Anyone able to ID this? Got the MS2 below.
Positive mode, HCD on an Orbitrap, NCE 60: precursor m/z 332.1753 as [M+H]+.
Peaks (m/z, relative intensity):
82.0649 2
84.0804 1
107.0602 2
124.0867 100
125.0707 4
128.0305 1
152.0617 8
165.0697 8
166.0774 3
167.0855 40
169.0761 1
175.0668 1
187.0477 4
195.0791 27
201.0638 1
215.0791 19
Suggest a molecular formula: C21H21N3O
Structure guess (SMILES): Cc1cc(C)nc(NC(=O)CC(c2ccccc2)c2ccccc2)n1
